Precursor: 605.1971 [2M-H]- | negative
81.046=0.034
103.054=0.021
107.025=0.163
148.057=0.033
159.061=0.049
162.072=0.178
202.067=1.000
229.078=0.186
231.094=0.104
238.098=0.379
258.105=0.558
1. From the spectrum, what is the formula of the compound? C15H14FN3O3
2. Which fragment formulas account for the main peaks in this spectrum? 258.105 C14H13FN3O-; 238.098 C14H12N3O-; 162.072 C10H9FN-; 148.057 C9H7FN-; 107.025 C5H3N2O-; 81.046 C4H5N2-
3. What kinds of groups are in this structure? carboxylic acid, amide, benzene ring, pyrazole, aryl fluoride
4. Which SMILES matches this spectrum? O=C(O)c1cc2c(cc1F)CCN(C(=O)c1cnn(C)c1)C2
5. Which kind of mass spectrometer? Bruker timsTOF Pro 2
6. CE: 60 eV
7. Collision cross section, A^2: 243.0
